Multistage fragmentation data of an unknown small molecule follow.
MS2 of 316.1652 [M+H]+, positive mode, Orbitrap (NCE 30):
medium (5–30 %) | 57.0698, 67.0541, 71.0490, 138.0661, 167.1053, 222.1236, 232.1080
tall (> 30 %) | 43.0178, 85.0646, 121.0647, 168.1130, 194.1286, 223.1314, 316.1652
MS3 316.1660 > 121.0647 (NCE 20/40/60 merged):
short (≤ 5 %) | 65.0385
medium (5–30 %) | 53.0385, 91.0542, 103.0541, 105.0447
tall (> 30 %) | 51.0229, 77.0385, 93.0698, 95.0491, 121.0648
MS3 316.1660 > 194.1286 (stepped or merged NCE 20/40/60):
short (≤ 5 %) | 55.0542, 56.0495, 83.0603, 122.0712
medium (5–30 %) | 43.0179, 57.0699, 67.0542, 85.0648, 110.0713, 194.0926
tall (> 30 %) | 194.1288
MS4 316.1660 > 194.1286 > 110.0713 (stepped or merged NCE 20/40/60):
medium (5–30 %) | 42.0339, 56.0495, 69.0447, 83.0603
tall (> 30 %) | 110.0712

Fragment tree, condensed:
C17H22N3O3+ -(C9H13N3O2)-> C8H9O+
C17H22N3O3+ -(C7H6O2)-> C10H16N3O+ -(C5H8O)-> C5H8N3+
- Which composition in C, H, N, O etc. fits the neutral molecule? C17H21N3O3
- Annotation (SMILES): CC(Oc1ccccc1)C(=O)Nc1cnn(CC2CCCO2)c1
